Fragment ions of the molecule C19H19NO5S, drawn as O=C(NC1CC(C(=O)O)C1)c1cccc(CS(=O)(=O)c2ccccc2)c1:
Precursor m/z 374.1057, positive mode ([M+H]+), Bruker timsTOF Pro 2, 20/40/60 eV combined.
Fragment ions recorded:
    m/z (Th)    rel_int %
      89.039            6
      90.047           23
     118.042           33
     259.043          100
     356.096           13
     374.107            6
